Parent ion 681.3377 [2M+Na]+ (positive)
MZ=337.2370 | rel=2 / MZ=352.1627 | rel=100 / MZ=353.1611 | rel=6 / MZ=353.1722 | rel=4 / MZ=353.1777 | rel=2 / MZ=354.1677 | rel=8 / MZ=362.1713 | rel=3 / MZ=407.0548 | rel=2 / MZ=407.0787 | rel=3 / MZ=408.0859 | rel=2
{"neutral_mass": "329.1739", "formula": "C18H23N3O3", "fragments": "352.1627 C18H23N3NaO3+", "instrument": "Bruker timsTOF Pro 2", "collision_energy": "20 eV", "ccs": "251.7"}
